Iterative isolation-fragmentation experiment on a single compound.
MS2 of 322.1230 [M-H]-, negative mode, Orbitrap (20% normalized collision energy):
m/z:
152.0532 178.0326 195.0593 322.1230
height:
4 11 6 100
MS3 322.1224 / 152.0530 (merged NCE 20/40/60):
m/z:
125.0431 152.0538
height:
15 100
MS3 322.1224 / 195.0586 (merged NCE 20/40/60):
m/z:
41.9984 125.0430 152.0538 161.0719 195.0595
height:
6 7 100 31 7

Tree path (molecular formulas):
C15H20N3O3S-, minus C7H10N2O3 gives C8H10NS-
C15H20N3O3S-, minus C6H9NO2 gives C9H11N2OS-
Formula	C15H21N3O3S
Smiles	C(N)(=O)c1c(NC(=O)CN2CCOCC2)sc2c1CCCC2
Name	2-[(morpholin-4-ylacetyl)amino]-4,5,6,7-tetrahydro-1-benzothiophene-3-carboxamide
